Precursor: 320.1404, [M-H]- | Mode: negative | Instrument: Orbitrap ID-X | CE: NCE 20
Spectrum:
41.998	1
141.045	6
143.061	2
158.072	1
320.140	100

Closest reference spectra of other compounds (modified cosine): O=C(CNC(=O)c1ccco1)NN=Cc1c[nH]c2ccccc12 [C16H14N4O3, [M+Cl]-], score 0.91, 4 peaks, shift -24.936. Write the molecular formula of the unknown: C19H19N3O2. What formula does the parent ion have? C19H18N3O2-. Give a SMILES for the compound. c1ccc2c(C=NNC(=O)CCc3ccc(OC)cc3)c[nH]c2c1.
